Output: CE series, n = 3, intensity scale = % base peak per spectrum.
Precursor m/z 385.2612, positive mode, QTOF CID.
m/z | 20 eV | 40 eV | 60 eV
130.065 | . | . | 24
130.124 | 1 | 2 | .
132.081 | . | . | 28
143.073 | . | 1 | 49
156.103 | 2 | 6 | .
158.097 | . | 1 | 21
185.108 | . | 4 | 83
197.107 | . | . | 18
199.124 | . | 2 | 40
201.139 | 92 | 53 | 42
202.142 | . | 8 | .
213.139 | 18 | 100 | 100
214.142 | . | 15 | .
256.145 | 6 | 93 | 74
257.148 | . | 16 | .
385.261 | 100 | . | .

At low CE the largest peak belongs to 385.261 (C22H33N4O2+); by high CE, 213.139 (C14H17N2+) is largest.
1. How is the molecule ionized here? [M+H]+
2. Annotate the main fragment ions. 256.145 C15H18N3O+; 213.139 C14H17N2+; 201.139 C13H17N2+; 199.124 C13H15N2+; 197.107 C13H13N2+; 185.108 C12H13N2+
3. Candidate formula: C22H32N4O2
4. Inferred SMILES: CCc1nn(-c2ccccc2)c(CC)c1CNC(=O)N1CC(C)C(C)(CO)C1
